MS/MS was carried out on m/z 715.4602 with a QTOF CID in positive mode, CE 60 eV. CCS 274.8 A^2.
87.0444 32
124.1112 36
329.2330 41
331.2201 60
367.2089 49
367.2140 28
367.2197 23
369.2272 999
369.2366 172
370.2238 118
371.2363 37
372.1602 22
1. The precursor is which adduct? [2M+Na]+
2. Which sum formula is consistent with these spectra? C19H30N4O2
3. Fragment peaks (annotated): 369.2272 C19H30N4NaO2+, 329.2330 C19H29N4O+, 124.1112 C8H14N+
4. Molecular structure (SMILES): CN1CCN(c2cc(C(=O)NCCC3CCCCC3O)ccn2)CC1
5. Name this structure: rac-N-{2-[(1R,2R)-2-hydroxycyclohexyl]ethyl}-2-(4-methylpiperazin-1-yl)pyridine-4-carboxamide
